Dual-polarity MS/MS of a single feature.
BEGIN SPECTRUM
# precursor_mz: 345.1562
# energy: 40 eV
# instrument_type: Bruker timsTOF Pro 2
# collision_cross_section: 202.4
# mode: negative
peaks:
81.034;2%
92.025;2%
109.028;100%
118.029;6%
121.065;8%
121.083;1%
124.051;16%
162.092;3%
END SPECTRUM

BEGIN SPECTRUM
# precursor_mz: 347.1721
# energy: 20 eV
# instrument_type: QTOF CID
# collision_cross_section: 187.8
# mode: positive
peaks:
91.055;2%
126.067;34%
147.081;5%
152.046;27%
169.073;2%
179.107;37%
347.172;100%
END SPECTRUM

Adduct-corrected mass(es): 346.1635 from 345.1562 as [M-H]-; 346.1648 from 347.1721 as [M+H]+.
1. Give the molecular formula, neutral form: C17H22N4O4
2. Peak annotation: from the [M-H]- precursor, 124.051 C5H6N3O-; 121.065 C8H9O-
3. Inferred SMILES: CCOc1ccc(C(COC)NC(=O)Nc2cncnc2OC)cc1
